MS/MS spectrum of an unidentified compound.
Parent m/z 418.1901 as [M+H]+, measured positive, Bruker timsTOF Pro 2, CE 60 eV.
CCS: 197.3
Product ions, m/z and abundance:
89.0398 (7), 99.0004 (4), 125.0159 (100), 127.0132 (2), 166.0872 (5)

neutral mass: 417.1819
precursor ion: C22H29ClN3O3+
fragments: 166.0872 C9H12NO2+; 125.0159 C7H6Cl+; 89.0398 C7H5+
diagnostic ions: 125.0159 = chlorobenzyl
formula: C22H28ClN3O3
rdbe: 10
groups: amide, imide, tertiary amine, benzene ring, aryl chloride
smiles: O=C(CN1C(=O)C2CCCCC2C1=O)N1CCCN(Cc2ccc(Cl)cc2)CC1
